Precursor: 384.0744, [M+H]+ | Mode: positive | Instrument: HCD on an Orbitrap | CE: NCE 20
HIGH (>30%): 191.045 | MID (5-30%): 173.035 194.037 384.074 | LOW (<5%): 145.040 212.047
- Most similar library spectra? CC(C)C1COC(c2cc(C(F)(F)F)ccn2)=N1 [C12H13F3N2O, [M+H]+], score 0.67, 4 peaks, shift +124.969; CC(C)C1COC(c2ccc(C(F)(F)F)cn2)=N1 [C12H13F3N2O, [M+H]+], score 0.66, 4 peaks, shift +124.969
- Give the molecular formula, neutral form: C19H14ClN3O4
- Annotate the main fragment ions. 194.037 C10H9ClNO+, 191.045 C9H7N2O3+, 173.035 C9H5N2O2+
- SMILES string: O=C(OC1CCN(c2ccccc2Cl)C1=O)c1n[nH]c(=O)c2ccccc12
